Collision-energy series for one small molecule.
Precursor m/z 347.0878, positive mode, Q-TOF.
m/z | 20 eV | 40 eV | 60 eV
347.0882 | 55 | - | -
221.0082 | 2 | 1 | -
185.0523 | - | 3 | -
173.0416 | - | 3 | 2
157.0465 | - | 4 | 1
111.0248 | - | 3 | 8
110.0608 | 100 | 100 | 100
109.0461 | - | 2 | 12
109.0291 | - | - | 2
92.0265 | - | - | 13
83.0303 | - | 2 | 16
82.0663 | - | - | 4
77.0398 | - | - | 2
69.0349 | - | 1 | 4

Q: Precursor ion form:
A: [M+H]+
Q: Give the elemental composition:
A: C14H16F2N2O4S
Q: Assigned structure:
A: FC(F)COc1ccc(S(=O)(=O)NCc2nc(C)c(C)o2)cc1
Q: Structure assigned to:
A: 4-(2,2-difluoroethoxy)-N-[(4,5-dimethyl-1,3-oxazol-2-yl)methyl]benzene-1-sulfonamide
